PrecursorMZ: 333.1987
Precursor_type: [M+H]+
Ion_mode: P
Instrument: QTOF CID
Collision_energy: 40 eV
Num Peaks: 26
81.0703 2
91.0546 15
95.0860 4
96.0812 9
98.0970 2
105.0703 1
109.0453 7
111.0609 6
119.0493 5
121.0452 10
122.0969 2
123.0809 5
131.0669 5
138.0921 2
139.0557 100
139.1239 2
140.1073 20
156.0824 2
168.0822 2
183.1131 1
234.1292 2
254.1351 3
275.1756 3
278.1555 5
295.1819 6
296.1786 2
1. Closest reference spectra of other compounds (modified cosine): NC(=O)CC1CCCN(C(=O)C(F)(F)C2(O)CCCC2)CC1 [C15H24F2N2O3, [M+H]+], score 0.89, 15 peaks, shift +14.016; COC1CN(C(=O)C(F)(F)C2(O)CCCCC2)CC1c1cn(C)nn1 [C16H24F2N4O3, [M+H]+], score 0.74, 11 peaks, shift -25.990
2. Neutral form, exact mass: 332.1911
3. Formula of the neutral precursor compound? C16H26F2N2O3
4. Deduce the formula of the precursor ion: C16H27F2N2O3+
5. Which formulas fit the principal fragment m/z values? 140.1073 C8H14NO+, 139.0557 C8H8FO+, 109.0453 C7H6F+, 96.0812 C6H10N+, 91.0546 C7H7+
6. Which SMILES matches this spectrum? NC(=O)CC1CCCN(C(=O)C(F)(F)C2(O)CCCCC2)CC1
7. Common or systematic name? 2-{1-[2,2-difluoro-2-(1-hydroxycyclohexyl)acetyl]azepan-4-yl}acetamide
